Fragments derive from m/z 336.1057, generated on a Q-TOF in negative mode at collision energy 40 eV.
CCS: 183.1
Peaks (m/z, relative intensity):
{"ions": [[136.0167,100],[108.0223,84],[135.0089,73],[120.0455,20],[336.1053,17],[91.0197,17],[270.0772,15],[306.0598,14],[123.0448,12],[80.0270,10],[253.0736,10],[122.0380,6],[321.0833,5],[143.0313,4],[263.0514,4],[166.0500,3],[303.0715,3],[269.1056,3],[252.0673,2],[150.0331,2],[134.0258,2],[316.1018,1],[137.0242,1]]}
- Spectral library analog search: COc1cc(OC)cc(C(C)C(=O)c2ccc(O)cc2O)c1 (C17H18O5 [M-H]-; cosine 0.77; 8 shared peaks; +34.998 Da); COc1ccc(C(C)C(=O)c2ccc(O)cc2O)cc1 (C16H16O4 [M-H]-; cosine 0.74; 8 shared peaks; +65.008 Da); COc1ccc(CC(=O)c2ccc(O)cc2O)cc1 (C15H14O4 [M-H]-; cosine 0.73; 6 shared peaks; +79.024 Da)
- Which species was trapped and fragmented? [M-H]-
- What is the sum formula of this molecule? C17H17F2NO4
- Which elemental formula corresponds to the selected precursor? C17H16F2NO4-
- Identify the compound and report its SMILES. COc1ccc(C(=O)NC(C)c2ccc(OC(F)F)cc2)c(O)c1
